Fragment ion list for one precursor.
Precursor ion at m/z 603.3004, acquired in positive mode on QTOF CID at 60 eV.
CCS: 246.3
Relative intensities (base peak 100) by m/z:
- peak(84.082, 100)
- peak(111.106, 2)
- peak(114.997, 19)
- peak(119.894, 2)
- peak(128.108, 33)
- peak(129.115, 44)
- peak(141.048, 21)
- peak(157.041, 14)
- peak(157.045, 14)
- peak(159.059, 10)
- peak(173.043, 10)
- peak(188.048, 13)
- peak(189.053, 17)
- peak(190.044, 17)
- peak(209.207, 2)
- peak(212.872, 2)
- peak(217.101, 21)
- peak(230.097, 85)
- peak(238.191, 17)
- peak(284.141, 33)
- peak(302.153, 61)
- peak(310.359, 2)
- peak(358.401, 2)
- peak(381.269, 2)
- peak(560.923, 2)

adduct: [2M+H]+
precursor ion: C26H47N6O6S2+
fragments: 302.153 C13H24N3O3S+; 128.108 C7H14NO+; 84.082 C5H10N+
formula: C13H23N3O3S
groups: sulfonamide; morpholine; imidazole
smiles: CC1CN(S(=O)(=O)c2cn(C(C)C)cn2)CC(C)(C)O1
